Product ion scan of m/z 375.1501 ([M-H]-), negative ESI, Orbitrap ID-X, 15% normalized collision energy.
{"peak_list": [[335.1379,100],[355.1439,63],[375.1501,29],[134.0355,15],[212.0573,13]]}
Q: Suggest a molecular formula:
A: C16H18F2N8O
Q: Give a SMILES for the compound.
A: O=C(Nc1cnn(Cc2nnc3n2CCCC3)c1)c1ccnn1CC(F)F
